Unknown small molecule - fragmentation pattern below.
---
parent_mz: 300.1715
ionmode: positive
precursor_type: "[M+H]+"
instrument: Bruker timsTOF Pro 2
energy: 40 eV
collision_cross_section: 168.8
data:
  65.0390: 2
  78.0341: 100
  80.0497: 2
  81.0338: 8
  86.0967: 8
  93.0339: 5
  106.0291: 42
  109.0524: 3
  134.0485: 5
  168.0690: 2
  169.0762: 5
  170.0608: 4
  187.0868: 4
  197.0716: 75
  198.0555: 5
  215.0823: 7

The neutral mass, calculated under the [M+H]+ assumption, is 300.1715 - 1.0073 = 299.1642 Da.
For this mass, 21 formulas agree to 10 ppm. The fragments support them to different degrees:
C14H22FN3O3 -1.0 ppm, 64%
C17H21N3O2 +2.8 ppm, 100%
C12H22ClN7 +5.7 ppm, 95%
C10H18FN9O +8.0 ppm, 96%
C14H25N3O2S -8.4 ppm, 64%
C17H21N3O2 was retained as the molecular formula: +2.8 ppm, RDBE 9, best fragment agreement.
My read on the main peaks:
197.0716 C12H9N2O+, loss of C5H13NO
106.0291 C6H4NO+, loss of C11H18N2O
86.0967 C5H12N+, loss of C12H10N2O2
81.0338 C5H5O+, loss of C12H17N3O
78.0341 C5H4N+, loss of C12H18N2O2
Verdict: N-[2-(furan-2-yl)-2-(piperidin-1-yl)ethyl]pyridine-2-carboxamide, formula C17H21N3O2, SMILES O=C(NCC(c1ccco1)N1CCCCC1)c1ccccn1.
